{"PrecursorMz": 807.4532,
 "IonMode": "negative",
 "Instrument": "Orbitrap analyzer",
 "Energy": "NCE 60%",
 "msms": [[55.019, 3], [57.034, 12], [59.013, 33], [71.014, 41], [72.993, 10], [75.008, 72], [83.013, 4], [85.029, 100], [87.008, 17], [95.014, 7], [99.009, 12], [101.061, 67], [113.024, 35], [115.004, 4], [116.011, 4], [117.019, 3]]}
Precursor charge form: [M-H]-. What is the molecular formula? C43H68O14. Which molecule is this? Gymnemic acid II. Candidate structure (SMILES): C1CC2C(C)(CO)C(OC3OC(C(=O)O)C(O)C(O)C3O)CCC2(C)C2CC=C3C4CC(C)(C)C(OC(=O)C(C)CC)C(O)C4(COC(C)=O)C(O)CC3(C)C12C.
